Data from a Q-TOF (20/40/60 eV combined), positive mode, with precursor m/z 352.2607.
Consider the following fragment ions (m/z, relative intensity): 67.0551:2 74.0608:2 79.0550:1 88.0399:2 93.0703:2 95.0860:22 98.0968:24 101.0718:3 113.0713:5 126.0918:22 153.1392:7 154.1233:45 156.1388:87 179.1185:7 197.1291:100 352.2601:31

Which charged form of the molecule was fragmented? [M+H]+. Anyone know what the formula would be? C19H33N3O3. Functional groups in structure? lactam, urea. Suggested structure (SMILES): O=C1CCCCCN1CCCNC(=O)N1CCOCC2(CCCC2)C1. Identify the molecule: N-[3-(2-oxoazepan-1-yl)propyl]-7-oxa-10-azaspiro[4.6]undecane-10-carboxamide.
